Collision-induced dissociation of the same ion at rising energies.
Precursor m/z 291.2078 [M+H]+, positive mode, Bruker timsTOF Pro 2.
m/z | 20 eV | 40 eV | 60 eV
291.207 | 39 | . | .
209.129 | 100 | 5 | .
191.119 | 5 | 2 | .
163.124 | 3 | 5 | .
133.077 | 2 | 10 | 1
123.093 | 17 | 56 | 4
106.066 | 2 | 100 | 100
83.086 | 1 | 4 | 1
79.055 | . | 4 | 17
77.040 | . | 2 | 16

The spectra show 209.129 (C11H17N2O2+) as the strongest signal at low energy, with 106.066 (C7H8N+) taking its place at high energy.
Formula	C17H26N2O2
Smiles	c1(CNC(=O)C(CC)OC2CCCCC2)ncccc1C
